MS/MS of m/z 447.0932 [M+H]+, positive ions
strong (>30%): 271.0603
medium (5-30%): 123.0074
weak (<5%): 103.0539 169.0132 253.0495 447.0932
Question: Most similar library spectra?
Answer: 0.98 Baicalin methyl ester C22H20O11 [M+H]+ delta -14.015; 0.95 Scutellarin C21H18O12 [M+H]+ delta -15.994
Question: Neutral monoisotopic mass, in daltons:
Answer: 446.0849
Question: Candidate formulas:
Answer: C14H15F5N4O7 (-0.4 ppm), C21H18O11 (+2.3 ppm), C15H22ClF6O4P (+2.4 ppm), C18H16ClFN8OS (+4.2 ppm), C24H8F2N8 (+4.3 ppm); 180 CHNOPSFCl formulas within 5 ppm
Question: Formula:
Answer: C21H18O11
Question: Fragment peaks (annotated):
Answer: 271.0603 C15H11O5+; 253.0495 C15H9O4+; 123.0074 C6H3O3+
Question: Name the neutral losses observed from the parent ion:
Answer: C6H8O6 (an anhydro-hexuronic acid) to 271.0603
Question: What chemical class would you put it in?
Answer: Flavonoid glycosides
Question: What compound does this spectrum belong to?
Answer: Baicalin
Question: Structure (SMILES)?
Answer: O=C(O)C1OC(Oc2cc3oc(-c4ccccc4)cc(=O)c3c(O)c2O)C(O)C(O)C1O
Question: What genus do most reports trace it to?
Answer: Scutellaria
Question: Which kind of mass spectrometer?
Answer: Orbitrap ID-X
Question: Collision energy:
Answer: merged NCE 20/30/60
